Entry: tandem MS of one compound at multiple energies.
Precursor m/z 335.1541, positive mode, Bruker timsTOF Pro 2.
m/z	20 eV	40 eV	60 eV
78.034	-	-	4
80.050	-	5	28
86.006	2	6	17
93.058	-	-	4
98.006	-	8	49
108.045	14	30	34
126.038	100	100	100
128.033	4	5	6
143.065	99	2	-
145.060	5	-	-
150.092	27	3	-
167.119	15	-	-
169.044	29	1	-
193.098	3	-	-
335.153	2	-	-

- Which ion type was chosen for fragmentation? [M+H]+
- Base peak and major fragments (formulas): 169.044 C7H9N2OS+, 167.119 C9H15N2O+, 150.092 C9H12NO+, 143.065 C6H11N2S+, 126.038 C6H8NS+, 108.045 C6H6NO+, 98.006 C4H4NS+, 86.006 C3H4NS+
- Formula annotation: C16H22N4O2S
- Resolved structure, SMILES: CCCOc1ncccc1CNC(=O)NC(CC)c1nccs1
